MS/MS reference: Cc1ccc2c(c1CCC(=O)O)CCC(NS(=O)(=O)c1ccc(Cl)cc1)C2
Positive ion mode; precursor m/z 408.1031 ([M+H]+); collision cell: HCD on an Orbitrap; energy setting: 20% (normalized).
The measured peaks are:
[217.122,22%]|[199.111,100%]|[181.101,50%]|[173.117,27%]|[172.133,11%]|[157.101,28%]|[135.080,14%]|[125.095,14%]|[109.101,16%]|[107.085,13%]|[97.101,12%]|[79.021,11%].
